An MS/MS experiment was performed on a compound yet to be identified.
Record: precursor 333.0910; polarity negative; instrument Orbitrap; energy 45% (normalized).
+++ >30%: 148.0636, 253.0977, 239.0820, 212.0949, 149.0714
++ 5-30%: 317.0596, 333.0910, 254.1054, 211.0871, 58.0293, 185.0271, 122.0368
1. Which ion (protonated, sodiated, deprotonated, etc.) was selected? [M-H]-
2. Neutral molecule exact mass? 334.0987
3. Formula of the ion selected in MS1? C16H17N2O4S-
4. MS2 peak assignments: 317.0596 C15H13N2O4S-; 185.0271 C8H9O3S-; 149.0714 C8H9N2O-; 148.0636 C8H8N2O-; 58.0293 C2H4NO-
5. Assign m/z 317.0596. C15H13N2O4S-
6. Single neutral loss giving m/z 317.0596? CH4
7. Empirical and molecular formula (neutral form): C16H18N2O4S
8. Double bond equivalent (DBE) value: 9
9. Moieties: amide; methoxy; aniline nitrogen; sulfonamide; benzene ring
10. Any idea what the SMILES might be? O=S(=O)(Nc1ccc(NC(C)=O)cc1)c1cc(C)ccc1OC
